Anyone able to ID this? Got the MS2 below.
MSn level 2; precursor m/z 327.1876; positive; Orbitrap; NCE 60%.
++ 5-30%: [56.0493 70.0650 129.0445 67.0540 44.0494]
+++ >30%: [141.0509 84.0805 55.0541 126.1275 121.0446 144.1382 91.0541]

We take [M+H]+, so the intact neutral weighs 327.1876 - 1.0073 = 326.1803 Da.
Candidates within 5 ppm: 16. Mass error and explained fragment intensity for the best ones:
C11H26N4O7 +0.5 ppm, 77%
C17H24F2N2O2 -0.8 ppm, 96%
C20H23FN2O +2.7 ppm, 80%
The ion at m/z 141.0509 discriminates the candidates: C17H24F2N2O2 gives C8H7F2+, while C20H23FN2O offers no subformula.
Scoring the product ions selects C17H24F2N2O2 (mass error -0.8 ppm, RDBE 6).
Fragment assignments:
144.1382 C8H18NO+, loss of C9H7F2NO
141.0509 C8H7F2+, loss of C9H18N2O2
126.1275 C8H16N+, loss of C9H9F2NO2
121.0446 C8H6F+, loss of C9H19FN2O2
91.0541 C7H7+, loss of C10H18F2N2O2; benzyl/tropylium
84.0805 C5H10N+, loss of C12H15F2NO2; tetrahydropyridinium (piperidine type)
70.0650 C4H8N+, loss of C13H17F2NO2
56.0493 C3H6N+, loss of C14H19F2NO2
55.0541 C4H7+, loss of C13H18F2N2O2
The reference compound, CCC1(CO)CCN(C(=O)NC(C)c2ccc(F)cc2F)CC1, has the formula C17H24F2N2O2.
